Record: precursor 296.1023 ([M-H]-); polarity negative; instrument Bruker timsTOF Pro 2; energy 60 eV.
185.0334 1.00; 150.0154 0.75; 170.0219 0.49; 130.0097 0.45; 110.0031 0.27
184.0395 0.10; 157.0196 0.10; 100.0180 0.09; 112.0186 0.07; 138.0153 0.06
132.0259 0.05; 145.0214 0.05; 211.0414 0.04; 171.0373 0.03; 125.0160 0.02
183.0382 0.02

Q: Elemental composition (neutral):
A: C14H14F3N3O
Q: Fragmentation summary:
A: 185.0334 C8H4F3N2-, 184.0395 C9H5F3N-, 170.0219 C8H3F3N-, 157.0196 C9H2FN2-, 150.0154 C8H2F2N-, 130.0097 C8HFN-, 112.0186 C8H2N-, 100.0180 C7H2N-
Q: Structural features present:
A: lactam, aniline nitrogen, nitrile, benzene ring, trifluoromethyl
Q: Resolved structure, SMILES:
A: N#Cc1ccc(NC2CCCCNC2=O)cc1C(F)(F)F
